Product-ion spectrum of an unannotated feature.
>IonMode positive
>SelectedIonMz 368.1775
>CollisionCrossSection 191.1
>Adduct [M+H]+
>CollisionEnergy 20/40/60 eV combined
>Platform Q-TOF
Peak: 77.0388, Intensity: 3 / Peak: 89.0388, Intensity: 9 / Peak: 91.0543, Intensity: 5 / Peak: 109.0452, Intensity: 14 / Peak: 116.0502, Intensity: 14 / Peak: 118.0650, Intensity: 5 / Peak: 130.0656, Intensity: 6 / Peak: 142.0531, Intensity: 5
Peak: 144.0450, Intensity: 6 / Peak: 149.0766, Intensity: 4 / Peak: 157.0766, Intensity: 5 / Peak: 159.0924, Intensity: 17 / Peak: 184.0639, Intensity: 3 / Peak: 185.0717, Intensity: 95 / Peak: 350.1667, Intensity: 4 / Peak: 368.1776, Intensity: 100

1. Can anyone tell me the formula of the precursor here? C21H23FN3O2+
2. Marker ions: 109.0452 = fluorobenzyl; 91.0543 = benzyl/tropylium; 77.0388 = phenyl
3. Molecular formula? C21H22FN3O2
4. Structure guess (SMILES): c1ccccc1-n1nc(C(=O)NCC(CO)Cc2ccccc2F)cc1C
